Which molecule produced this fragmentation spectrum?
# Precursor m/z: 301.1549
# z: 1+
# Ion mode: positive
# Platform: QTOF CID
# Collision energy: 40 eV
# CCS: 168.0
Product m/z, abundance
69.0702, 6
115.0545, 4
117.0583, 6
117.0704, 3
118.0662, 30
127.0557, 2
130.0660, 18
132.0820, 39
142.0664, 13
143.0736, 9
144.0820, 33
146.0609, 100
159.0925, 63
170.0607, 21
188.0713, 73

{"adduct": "[M+H]+", "formula": "C17H20N2O3", "groups": "carboxylic acid, amide, benzene ring, indole", "smiles": "O=C(NC(Cc1c[nH]c2ccccc12)C(=O)O)C1CCCC1"}
